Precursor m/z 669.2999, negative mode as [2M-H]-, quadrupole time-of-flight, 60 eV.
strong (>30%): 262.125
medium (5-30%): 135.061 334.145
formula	C18H22FNO4
precursor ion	C36H43F2N2O8-
groups	carboxylic acid, amide, benzene ring, aryl fluoride
smiles	O=C(O)CCN(C(=O)C1CC1c1cccc(F)c1)C1CCOCC1
name	3-{1-[2-(3-fluorophenyl)cyclopropyl]-N-(oxan-4-yl)formamido}propanoic acid
